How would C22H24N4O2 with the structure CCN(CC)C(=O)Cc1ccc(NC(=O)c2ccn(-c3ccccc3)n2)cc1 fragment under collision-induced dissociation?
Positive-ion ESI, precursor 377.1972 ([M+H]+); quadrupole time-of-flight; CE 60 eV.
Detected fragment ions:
INTENSE (above 30% of base peak) | 116.0500 [C8H6N+], 171.0561 [C10H7N2O+]
MODERATE (5-30%) | 89.0392 [C7H5+], 142.0530 [C9H6N2+], 143.0604 [C9H7N2+]
Collision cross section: 207.0
